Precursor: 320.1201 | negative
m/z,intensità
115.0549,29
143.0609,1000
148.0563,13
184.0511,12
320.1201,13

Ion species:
[M-H]-
Neutral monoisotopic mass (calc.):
321.1277
Formulas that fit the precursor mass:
C19H16FN3O (-1.1 ppm), C13H24ClN3O2S (-1.2 ppm), C10H19N5O7 (-3.3 ppm), C14H25ClNO3P (+4.1 ppm); 22 CHNOPSFCl formulas within 5 ppm
Anyone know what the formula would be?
C19H16FN3O
Fragment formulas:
143.0609 C9H7N2-
Q: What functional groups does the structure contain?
amide; benzene ring; pyrazole; aryl fluoride
Deduced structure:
O=C(NC1CCc2ccc(F)cc21)c1cn[nH]c1-c1ccccc1
Which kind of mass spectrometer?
Orbitrap ID-X
Which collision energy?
NCE 45
